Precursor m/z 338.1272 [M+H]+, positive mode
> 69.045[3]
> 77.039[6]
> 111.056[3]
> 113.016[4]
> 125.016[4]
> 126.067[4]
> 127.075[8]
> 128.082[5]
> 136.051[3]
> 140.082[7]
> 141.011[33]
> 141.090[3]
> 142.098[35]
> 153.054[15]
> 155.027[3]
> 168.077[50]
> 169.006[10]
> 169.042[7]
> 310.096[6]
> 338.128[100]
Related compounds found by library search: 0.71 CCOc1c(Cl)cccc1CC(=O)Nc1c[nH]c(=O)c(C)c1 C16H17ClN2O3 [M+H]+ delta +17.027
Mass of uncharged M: 337.1193
Which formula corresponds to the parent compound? C16H20ClN3O3
Main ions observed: 310.096 C14H17ClN3O3+, 169.042 C9H10ClO+, 169.006 C8H6ClO2+, 168.077 C7H10N3O2+, 142.098 C6H12N3O+, 141.011 C7H6ClO+, 140.082 C6H10N3O+, 77.039 C6H5+
Which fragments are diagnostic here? 125.016 = chlorobenzyl, 77.039 = phenyl
Groups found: amide, methoxy, benzene ring, pyrazole, aryl chloride
Annotated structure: CCOc1c(Cl)cccc1CC(=O)Nc1c(C)nn(C)c1OC
Instrument: Bruker timsTOF Pro 2
Which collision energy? 20/40/60 eV combined
Collision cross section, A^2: 176.9
